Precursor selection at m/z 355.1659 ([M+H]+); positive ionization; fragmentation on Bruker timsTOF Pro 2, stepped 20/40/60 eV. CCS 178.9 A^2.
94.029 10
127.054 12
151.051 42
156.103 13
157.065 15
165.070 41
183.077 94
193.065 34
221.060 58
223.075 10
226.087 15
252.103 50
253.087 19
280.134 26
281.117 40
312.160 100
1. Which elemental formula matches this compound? C20H22N2O4
2. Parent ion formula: C20H23N2O4+
3. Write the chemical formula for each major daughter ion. 312.160 C19H22NO3+; 252.103 C16H14NO2+; 183.077 C8H11N2O3+
4. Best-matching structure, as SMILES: CCOc1ccc2ccccc2c1C1NC(=O)N(C)C(C)=C1C(=O)OC
5. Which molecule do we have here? methyl 4-(2-ethoxynaphthalen-1-yl)-1,6-dimethyl-2-oxo-1,2,3,4-tetrahydropyrimidine-5-carboxylate
